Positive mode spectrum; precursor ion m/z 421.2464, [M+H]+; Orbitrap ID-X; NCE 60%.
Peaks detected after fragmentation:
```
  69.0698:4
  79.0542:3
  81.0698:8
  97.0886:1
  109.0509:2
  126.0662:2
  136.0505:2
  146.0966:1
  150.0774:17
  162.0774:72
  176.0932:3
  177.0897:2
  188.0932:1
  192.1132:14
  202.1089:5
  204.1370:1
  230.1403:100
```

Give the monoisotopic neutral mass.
420.2386
Formula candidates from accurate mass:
C16H33ClF4N6 (0.0 ppm), C22H28N8O (+1.2 ppm), C23H42Cl2S (+1.7 ppm), C21H38ClFN2OS (+3.3 ppm); 37 CHNOPSFCl formulas within 5 ppm
From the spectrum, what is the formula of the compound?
C22H28N8O
Count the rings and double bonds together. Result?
13
Structure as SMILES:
Cc1cc(N2CCC(COc3ccc4nc(C(C)(C)C)cn4n3)CC2)n2ncnc2n1
